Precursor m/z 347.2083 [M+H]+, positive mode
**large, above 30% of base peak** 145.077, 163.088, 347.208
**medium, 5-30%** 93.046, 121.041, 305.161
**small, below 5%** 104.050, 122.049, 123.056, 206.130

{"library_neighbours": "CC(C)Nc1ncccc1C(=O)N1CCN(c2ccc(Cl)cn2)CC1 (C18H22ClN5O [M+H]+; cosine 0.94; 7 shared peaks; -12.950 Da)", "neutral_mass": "346.2005", "formula": "C18H26N4O3", "fragments": "305.161 C15H21N4O3+, 163.088 C9H11N2O+, 145.077 C9H9N2+, 121.041 C6H5N2O+, 93.046 C5H5N2+", "smiles": "O=C(NC1CCN(C2CCOCC2)C1=O)c1cccnc1NC(C)C", "name": "N-[1-(oxan-4-yl)-2-oxopyrrolidin-3-yl]-2-[(propan-2-yl)amino]pyridine-3-carboxamide", "instrument": "Bruker timsTOF Pro 2", "collision_energy": "20/40/60 eV combined", "ccs": "191.7"}
